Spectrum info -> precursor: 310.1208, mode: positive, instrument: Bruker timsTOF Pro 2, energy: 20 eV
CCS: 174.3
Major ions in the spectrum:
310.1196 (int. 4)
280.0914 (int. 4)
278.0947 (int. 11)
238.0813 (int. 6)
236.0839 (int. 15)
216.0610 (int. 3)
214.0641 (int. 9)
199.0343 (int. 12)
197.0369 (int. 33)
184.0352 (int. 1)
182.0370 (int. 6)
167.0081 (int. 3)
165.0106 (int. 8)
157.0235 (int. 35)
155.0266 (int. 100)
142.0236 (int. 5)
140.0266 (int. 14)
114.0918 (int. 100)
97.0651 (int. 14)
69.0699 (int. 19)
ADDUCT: [M+H]+
FORMULA: C16H20ClNO3
SMILES: COC(=O)CC(NC(=O)C1CCCC1)c1ccc(Cl)cc1
